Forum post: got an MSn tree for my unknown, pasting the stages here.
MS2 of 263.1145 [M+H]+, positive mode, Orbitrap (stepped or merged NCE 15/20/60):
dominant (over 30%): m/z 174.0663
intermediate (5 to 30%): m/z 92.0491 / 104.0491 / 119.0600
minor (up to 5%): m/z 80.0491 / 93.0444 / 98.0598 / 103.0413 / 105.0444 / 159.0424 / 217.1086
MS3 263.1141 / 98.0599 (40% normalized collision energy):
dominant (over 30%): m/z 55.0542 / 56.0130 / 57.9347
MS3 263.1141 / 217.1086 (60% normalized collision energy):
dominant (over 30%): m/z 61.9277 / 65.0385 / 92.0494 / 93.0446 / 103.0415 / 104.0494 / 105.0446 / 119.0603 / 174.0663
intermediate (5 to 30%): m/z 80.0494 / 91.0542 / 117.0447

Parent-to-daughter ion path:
C12H15N4O3+, minus CH2O2 gives C11H13N4O+
Question: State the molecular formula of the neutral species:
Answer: C12H14N4O3
Question: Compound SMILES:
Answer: CC(NC(=O)c1cnn(C)c1-n1cccc1)C(=O)O
